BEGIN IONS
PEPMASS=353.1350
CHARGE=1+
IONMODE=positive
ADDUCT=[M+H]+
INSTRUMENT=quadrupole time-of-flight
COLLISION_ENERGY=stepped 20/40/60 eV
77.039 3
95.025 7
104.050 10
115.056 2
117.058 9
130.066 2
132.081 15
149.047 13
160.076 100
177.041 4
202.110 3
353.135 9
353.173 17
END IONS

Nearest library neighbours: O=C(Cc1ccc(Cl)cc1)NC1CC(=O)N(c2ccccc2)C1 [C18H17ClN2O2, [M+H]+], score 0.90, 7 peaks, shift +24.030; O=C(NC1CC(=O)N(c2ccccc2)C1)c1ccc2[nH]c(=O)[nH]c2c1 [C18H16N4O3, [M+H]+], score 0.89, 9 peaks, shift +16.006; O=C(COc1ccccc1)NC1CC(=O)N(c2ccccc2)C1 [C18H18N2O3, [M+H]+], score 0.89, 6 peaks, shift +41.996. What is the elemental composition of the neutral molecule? C17H16N6O3. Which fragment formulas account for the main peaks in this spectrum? 160.076 C10H10NO+, 149.047 C6H5N4O+, 132.081 C9H10N+. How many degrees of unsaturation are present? 13. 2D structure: O=C(Cn1ncn2nccc2c1=O)NC1CC(=O)N(c2ccccc2)C1. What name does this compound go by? N-(5-oxo-1-phenylpyrrolidin-3-yl)-2-{4-oxo-4H,5H-pyrazolo[1,5-d][1,2,4]triazin-5-yl}acetamide.
